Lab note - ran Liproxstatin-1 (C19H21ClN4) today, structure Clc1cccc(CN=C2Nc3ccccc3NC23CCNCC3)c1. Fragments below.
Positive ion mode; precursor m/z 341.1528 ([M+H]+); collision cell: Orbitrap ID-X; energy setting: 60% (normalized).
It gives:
119.0605 10 C7H7N2+
125.0154 64 C7H6Cl+
133.0762 42 C8H9N2+
144.0810 35 C10H10N+
145.0762 100 C9H9N2+
156.0681 13 C10H8N2+
156.0812 12 C11H10N+
157.0762 6 C10H9N2+
159.0921 8 C10H11N2+
160.0871 21 C9H10N3+
161.1076 18 C10H13N2+
170.0716 6 C10H8N3+
171.0920 59 C11H11N2+
172.0871 6 C10H10N3+
173.1078 13 C11H13N2+
183.0922 17 C12H11N2+
